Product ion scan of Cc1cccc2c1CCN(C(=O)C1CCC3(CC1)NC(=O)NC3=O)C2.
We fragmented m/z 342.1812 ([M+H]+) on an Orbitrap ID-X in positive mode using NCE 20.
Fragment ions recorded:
342.1808 15 C19H24N3O3+
195.0764 7 C9H11N2O3+
167.0816 7 C8H11N2O2+
148.1120 100 C10H14N+
